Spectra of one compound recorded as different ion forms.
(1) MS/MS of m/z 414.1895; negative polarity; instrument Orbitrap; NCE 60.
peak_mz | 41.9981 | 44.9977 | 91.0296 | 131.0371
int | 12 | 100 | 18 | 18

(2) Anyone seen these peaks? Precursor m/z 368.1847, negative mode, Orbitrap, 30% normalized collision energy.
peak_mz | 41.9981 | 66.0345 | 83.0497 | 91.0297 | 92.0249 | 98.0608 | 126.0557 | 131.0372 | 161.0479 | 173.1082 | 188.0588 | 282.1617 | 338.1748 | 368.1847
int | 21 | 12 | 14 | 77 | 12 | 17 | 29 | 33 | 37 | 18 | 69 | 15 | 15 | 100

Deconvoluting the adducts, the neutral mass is 369.1913 from 414.1895 as [M+HCOO]-, 369.1920 from 368.1847 as [M-H]-.
Q: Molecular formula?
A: C18H23N7O2
Q: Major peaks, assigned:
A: from the [M+HCOO]- precursor, 41.9981 CNO-
Q: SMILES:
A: O=C(NCC12CCCC1CN(c1ccc3nnnn3n1)C2)C1=CCOCC1
